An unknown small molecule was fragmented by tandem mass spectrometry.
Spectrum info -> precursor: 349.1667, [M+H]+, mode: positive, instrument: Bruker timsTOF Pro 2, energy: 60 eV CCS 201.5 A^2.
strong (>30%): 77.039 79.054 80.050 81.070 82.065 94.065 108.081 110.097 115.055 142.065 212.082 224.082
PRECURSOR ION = C20H21N4O2+
FRAGMENTS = 142.065 C10H8N+, 110.097 C7H12N+, 82.065 C5H8N+
FORMULA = C20H20N4O2
RDBE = 13
GROUPS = tertiary amine; benzene ring; pyridine; piperidine; pyrrolidine
SMILES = c1cc(Oc2ccccc2)ncc1-c1noc(C23CCCN(CC2)C3)n1
